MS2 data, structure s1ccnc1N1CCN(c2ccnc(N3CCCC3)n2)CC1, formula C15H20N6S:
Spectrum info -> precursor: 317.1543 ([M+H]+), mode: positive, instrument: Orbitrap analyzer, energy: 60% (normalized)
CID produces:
strong (>30%): 191.129 [C10H15N4+] 127.032 [C5H7N2S+] 153.048 [C7H9N2S+]
medium (5-30%): 149.082 [C7H9N4+] 217.145 [C12H17N4+] 189.113 [C10H13N4+] 122.071 [C6H8N3+] 100.021 148.087 [C8H10N3+] 317.154 [C15H21N6S+] 164.118
weak (<5%): 58.995 86.006 [C3H4NS+] 163.111 95.060 137.082 [C6H9N4+] 106.040 [C5H4N3+] 135.066 [C6H7N4+] 175.098 [C9H11N4+] 136.075 [C6H8N4+]
